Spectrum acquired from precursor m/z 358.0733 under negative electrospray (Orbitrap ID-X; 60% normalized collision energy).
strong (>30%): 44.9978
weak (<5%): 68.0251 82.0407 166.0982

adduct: [M+HCOO]-
candidate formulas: C14H17Cl2N3O (+0.7 ppm), C12H21ClFNOS2 (+4.4 ppm), C18H13F2NS (+4.5 ppm); 32 CHNOPSFCl formulas within 5 ppm
formula: C14H17Cl2N3O
fragments: 166.0982 C8H12N3O-, 82.0407 C3H4N3-
smiles: c1cc(Cl)cc(Cl)c1C(O)(CCCC)Cn1cncn1
name: Hexaconazole
